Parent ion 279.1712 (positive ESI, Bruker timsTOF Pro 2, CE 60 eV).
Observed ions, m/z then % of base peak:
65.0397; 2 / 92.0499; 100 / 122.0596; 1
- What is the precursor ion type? [M+H]+
- Suggest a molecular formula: C15H22N2O3
- Molecular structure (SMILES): COc1cc(C)cnc1C(=O)N1CCC(OC(C)C)C1
- Chemical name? 3-methoxy-5-methyl-2-[(3R)-3-(propan-2-yloxy)pyrrolidine-1-carbonyl]pyridine
